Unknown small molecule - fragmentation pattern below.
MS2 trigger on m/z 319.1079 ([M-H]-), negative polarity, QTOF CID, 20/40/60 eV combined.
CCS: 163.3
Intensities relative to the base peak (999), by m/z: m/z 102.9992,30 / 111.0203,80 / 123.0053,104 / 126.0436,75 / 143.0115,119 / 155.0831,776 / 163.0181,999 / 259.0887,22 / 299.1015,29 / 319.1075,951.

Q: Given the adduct [M-H]-, what is the neutral mass? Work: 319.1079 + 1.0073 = 320.1152 Da.
Taking C14H16F4N2O2 from the 56 candidates at 10 ppm (+1.2 ppm error, RDBE 6).
MS2 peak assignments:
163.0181 C7H3F4-, loss of C7H12N2O2
155.0831 C7H11N2O2-, loss of C7H4F4
143.0115 C7H2F3-, loss of C7H13FN2O2
126.0436 C5H6N2O2-, loss of C9H9F4
123.0053 C7HF2-, loss of C7H14F2N2O2
These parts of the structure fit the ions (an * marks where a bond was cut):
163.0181 *c1ccc(F)cc1C(F)(F)F
155.0831 *C(=O)NC(CC)(CC)C(N)=O
Answer: 2-ethyl-2-{[4-fluoro-2-(trifluoromethyl)phenyl]formamido}butanamide; C14H16F4N2O2; CCC(CC)(NC(=O)c1ccc(F)cc1C(F)(F)F)C(N)=O
